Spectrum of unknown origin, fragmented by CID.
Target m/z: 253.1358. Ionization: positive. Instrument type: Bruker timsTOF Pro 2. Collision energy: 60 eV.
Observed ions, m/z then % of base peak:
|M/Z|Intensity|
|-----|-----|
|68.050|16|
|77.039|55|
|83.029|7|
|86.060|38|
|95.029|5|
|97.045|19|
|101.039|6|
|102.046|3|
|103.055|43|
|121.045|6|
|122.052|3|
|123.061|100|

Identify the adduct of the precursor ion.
[M+H]+
Which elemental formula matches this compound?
C13H17FN2O2
Which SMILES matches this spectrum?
Cc1cc(CNC(=O)C2CC(O)CN2)ccc1F
